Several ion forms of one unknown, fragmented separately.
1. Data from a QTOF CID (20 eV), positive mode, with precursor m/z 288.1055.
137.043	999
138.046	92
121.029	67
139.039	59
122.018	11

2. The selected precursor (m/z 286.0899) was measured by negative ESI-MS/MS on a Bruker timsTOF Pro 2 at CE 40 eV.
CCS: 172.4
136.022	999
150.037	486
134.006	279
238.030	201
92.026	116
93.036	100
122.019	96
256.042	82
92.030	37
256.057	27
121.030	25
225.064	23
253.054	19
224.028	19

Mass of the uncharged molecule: 287.0982 from 288.1055 as [M+H]+, 287.0972 from 286.0899 as [M-H]-.
{"formula": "C16H17NO2S", "fragments": "from the [M+H]+ precursor, 137.043 C8H9S+; 121.029 C7H5O2+", "smiles": "c1(O)ccccc1C(=O)N(C)Cc1ccc(SC)cc1", "name": "2-hydroxy-N-methyl-N-{[4-(methylsulfanyl)phenyl]methyl}benzamide"}
